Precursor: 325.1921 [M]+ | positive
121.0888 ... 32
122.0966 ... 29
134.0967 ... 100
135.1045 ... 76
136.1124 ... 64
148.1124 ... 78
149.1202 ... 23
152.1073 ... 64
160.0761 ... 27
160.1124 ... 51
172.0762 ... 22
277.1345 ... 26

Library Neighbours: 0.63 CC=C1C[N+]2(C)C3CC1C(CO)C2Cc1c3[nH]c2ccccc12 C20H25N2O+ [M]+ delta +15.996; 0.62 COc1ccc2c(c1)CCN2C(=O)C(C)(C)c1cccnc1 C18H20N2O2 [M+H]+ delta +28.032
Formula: C20H25N2O2+
Fragments: 148.1124 C10H14N+, 135.1045 C9H13N+, 134.0967 C9H12N+
Class: Macroline alkaloids
Np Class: Alkaloids; Tryptophan alkaloids; Corynanthe type
Name: Spegatrine
Smiles: C1C2C(=CC)C[N+]3(C)C1c1[nH]c4ccc(O)cc4c1CC3C2CO
Main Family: Apocynaceae
Instrument: Orbitrap ID-X
Collision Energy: 60% (normalized)
